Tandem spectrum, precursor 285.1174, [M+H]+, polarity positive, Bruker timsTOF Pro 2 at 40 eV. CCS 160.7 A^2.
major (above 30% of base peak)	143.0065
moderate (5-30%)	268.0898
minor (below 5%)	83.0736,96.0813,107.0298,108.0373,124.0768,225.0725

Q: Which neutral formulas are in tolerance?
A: C11H19ClF2N2O2 (-0.7 ppm), C12H23ClFO2P (-2.5 ppm), C11H21FO5S (+2.6 ppm), C14H18ClFN2O (+3.4 ppm), C7H12F4N8 (-7.0 ppm); 29 CHNOPSFCl formulas within 10 ppm
Q: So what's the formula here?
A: C14H18ClFN2O
Q: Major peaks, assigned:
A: 268.0898 C14H16ClFNO+; 143.0065 C7H5ClF+
Q: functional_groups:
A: amide; tertiary amine; benzene ring; piperidine; aryl fluoride; aryl chloride
Q: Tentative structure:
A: C(N)(=O)CC1CCCN(Cc2cc(F)ccc2Cl)C1
Q: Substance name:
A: 2-{1-[(2-chloro-5-fluorophenyl)methyl]piperidin-3-yl}acetamide
